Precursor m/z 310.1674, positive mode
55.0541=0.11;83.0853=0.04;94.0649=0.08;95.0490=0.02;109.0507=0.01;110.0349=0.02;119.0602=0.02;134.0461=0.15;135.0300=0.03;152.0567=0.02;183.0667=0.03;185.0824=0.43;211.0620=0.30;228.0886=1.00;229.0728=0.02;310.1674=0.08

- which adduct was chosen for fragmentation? [M+H]+
- Formula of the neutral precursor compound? C17H19N5O
- Sum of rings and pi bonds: 11
- Please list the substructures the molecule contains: benzene ring; imidazole; pyrimidine
- Give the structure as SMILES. c1ccc(Oc2nc(NC3CCCCC3)c3[nH]cnc3n2)cc1
- MS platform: Orbitrap ID-X
- Collision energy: NCE 45%
